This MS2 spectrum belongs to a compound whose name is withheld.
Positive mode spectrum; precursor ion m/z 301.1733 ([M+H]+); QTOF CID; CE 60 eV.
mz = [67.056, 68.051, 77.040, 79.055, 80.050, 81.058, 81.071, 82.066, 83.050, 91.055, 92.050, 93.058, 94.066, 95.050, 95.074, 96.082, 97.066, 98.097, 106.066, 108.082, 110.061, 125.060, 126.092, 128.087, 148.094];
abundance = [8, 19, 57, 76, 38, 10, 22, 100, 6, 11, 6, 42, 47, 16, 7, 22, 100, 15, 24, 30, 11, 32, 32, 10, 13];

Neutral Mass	300.1649
Formula	C15H22F2N2O2
Rdbe	5
Name	rac-6-[(3aR,7aR)-octahydropyrano[3,4-c]pyrrole-3a-carbonyl]-1,1-difluoro-6-azaspiro[2.5]octane
Smiles	C1CC2(CCN1C(=O)C13CNCC1CCOC3)CC2(F)F
